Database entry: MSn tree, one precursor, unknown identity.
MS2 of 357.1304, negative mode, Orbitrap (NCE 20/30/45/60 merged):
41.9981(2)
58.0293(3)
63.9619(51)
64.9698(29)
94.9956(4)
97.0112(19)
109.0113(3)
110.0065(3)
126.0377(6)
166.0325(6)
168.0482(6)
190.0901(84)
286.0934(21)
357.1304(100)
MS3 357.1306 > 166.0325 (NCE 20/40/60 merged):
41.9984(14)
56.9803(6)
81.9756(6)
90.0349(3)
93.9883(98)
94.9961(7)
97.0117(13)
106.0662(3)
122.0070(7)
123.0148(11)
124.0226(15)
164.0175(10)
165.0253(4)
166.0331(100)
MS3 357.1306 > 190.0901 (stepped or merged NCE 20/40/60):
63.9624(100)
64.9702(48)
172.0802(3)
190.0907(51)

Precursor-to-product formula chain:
C16H25N2O3S2- -(C8H17NO2S)-> C8H8NOS-
C16H25N2O3S2- -(C8H9NOS)-> C8H16NO2S-
Adduct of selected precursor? [M-H]-
Give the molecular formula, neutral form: C16H26N2O3S2
Identify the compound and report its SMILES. CC(=O)NCCc1ccc(S(=O)(=O)NC2CCCCCCC2)s1
